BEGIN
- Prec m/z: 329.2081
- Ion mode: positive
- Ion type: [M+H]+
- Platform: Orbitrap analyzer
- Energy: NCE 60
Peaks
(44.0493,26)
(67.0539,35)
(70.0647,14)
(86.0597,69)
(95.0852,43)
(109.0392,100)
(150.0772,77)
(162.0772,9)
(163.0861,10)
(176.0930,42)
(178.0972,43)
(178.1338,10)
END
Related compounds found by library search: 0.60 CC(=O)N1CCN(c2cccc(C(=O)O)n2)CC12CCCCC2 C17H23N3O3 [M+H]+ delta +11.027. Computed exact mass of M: 328.2012. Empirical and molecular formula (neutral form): C17H24N6O. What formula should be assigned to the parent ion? C17H25N6O+. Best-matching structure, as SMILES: CC(=O)N1CCN(c2ncnc3c2cnn3C)CC12CCCCC2. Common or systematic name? 1-(4-{1-methyl-1H-pyrazolo[3,4-d]pyrimidin-4-yl}-1,4-diazaspiro[5.5]undecan-1-yl)ethan-1-one.
